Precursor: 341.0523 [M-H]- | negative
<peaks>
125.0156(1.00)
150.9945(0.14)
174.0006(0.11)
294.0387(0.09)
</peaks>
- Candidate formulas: C18H15ClN2OS (+0.6 ppm), C13H18ClF2O4P (-1.0 ppm), C8H15F4N2O6P (-2.4 ppm), C13H10ClF3N6 (-3.5 ppm), C8H7F5N8O2 (-4.8 ppm); 59 CHNOPSFCl formulas within 5 ppm
- Which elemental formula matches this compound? C18H15ClN2OS
- What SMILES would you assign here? n1c(-c2cccc(NC(=O)Cc3ccc(Cl)cc3)c2)csc1C
- Instrument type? Orbitrap ID-X
- Energy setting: NCE 60%
